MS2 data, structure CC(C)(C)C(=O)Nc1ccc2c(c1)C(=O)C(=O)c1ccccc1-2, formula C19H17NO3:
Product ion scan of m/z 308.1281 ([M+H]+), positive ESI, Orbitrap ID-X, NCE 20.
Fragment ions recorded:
| m/z | rel. int. |
|---|---|
| 308.1284 | 100 |
| 280.1335 | 8 |
| 224.0706 | 9 |
| 196.0757 | 3 |
| 114.0910 | 5 |
| 57.0696 | 14 |
